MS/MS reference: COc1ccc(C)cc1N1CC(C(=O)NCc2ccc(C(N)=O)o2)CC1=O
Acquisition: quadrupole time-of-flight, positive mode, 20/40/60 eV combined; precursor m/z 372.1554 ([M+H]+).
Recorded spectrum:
150.092[100] | 372.157[66] | 135.069[44] | 134.061[36] | 124.040[18] | 355.130[8] | 96.045[5] | 107.073[4] | 79.018[3] | 329.151[3] | 232.098[2] | 256.097[2]
